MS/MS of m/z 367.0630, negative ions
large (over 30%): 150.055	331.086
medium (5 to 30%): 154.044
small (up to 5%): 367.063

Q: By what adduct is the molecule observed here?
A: [M+Cl]-
Q: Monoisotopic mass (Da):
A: 332.0943
Q: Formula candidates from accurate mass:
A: C16H9FN8 (+0.5 ppm), C15H16N4O3S (-2.1 ppm), C8H19ClFN6O3P (+2.2 ppm), C15H13F5N2O (-3.6 ppm), C15H13FN4O4 (+4.6 ppm); 37 CHNOPSFCl formulas within 5 ppm
Q: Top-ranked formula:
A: C15H16N4O3S
Q: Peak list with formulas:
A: 331.086 C15H15N4O3S-, 154.044 C6H8N3S-, 150.055 C8H8NO2-
Q: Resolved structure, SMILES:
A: COC(=O)c1ccc(NC(=O)Nc2c3c(nn2C)CSC3)cc1
Q: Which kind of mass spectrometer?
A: Orbitrap ID-X
Q: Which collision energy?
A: NCE 15
